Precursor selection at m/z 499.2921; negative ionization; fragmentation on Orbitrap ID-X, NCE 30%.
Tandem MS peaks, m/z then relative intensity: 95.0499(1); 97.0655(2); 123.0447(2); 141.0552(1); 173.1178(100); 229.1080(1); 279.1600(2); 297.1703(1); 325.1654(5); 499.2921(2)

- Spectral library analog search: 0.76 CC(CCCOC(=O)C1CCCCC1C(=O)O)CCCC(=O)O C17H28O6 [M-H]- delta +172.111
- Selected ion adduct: [M-H]-
- Which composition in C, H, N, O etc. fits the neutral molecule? C26H44O9
- Degree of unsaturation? 5
- Predicted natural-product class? Polyketides; Linear polyketides
- What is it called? Mupirocin
- Identify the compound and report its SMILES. CC(=CC(=O)OCCCCCCCCC(=O)O)CC1OCC(CC2OC2C(C)C(C)O)C(O)C1O
